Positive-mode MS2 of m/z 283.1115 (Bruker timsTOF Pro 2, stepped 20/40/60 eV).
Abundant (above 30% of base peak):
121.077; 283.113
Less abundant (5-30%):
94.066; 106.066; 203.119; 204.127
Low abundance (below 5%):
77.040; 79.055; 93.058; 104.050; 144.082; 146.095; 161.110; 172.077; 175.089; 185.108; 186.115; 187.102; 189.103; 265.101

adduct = [M+H]+
neutral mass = 282.1038
fragments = 204.127 C12H16N2O+; 203.119 C12H15N2O+; 121.077 C7H9N2+; 106.066 C7H8N+; 94.066 C6H8N+
formula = C13H18N2O3S
rdbe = 6
groups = amide; sulfone; pyridine
smiles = Cc1cccnc1CNC(=O)C1(S(C)(=O)=O)CCC1
